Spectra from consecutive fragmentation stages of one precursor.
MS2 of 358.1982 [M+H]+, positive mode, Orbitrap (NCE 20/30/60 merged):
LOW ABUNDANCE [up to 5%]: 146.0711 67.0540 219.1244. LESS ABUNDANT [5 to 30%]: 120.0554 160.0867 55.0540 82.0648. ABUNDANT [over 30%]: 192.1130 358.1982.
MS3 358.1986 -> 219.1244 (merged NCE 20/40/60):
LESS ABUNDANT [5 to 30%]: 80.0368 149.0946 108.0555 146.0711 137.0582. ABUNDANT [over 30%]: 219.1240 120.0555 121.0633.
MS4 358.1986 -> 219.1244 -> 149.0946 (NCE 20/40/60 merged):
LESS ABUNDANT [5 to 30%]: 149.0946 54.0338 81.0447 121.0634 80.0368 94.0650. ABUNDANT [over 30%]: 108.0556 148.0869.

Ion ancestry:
C17H24N7O2+ -(C6H9N3O)-> C11H15N4O+ -(C3H4NO)-> C8H11N3+
- Molecular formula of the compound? C17H23N7O2
- In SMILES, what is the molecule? C1(Cn2cc(C(=O)NCC3CC(OC)CN3c3ccncn3)nn2)CC1
